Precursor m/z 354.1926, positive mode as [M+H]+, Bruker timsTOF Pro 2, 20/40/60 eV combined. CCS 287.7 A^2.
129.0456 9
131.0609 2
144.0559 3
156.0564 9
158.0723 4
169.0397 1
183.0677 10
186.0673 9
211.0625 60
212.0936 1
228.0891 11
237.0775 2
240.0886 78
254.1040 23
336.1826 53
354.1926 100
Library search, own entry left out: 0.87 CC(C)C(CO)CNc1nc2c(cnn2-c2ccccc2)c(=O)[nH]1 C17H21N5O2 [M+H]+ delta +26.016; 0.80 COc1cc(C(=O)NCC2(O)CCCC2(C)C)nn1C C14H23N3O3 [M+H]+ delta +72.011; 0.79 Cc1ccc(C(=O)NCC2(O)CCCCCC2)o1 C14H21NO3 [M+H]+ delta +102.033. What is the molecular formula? C19H23N5O2. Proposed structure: O=c1[nH]c(NCC(O)C2CCCCC2)nc2c1cnn2-c1ccccc1.
